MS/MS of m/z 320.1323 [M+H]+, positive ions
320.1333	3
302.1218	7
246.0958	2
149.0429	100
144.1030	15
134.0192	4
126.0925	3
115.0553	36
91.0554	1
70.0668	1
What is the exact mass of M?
319.1242
Possible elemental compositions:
C11H20F3NO6 (+2.4 ppm), C17H21NO3S (+2.5 ppm), C11H24Cl2FN3O2 (+6.5 ppm), C10H22FNO9 (-8.9 ppm), C8H20F2N5O4P (+9.2 ppm); 41 CHNOPSFCl formulas within 10 ppm
Chemical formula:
C17H21NO3S
State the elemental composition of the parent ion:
C17H22NO3S+
Proposed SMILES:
CC(CN(C(=O)C1SCCc2ccccc21)C1CC1)C(=O)O
Instrument:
Bruker timsTOF Pro 2
CE:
stepped 20/40/60 eV
CCS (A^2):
170.1
